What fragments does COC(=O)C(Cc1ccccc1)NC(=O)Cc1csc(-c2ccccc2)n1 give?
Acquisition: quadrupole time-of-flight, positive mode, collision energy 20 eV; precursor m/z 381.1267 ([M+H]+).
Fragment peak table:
120.0811   5
163.0759   2
174.0379   15
180.1025   9
202.0327   21
321.1060   63
349.1014   4
363.1175   3
381.1273   100
CCS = 188.3
